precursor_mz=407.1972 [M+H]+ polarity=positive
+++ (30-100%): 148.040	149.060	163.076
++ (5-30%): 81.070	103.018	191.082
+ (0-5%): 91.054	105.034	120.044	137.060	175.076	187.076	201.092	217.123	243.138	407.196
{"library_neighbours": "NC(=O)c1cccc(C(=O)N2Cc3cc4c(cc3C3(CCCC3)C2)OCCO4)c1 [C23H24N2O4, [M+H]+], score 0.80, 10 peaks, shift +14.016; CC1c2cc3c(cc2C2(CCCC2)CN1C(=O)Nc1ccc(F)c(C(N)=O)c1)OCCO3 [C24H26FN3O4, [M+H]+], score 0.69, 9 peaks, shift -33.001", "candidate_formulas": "C24H26N2O4 (+1.6 ppm), C22H31FN2S2 (-3.3 ppm), C15H29F3N2O7 (-6.8 ppm), C19H29ClF6 (+9.2 ppm); 116 CHNOPSFCl formulas within 10 ppm", "formula": "C24H26N2O4", "precursor_ion": "C24H27N2O4+", "smiles": "CC1c2cc3c(cc2C2(CCCC2)CN1C(=O)c1ccc(C(N)=O)cc1)OCCO3", "instrument": "Bruker timsTOF Pro 2", "collision_energy": "40 eV", "ccs": "203.4"}
